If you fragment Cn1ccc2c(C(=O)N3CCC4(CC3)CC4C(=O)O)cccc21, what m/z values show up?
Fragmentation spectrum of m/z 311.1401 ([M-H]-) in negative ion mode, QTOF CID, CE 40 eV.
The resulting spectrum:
107.0509,4.0 108.0447,5.1 115.0413,9.4 130.0667,100.0 134.0595,5.4 141.0454,6.2 149.0994,2.1 155.0610,4.1 173.0700,2.5 249.1030,7.1 267.1490,2.5
Collision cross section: 187.7
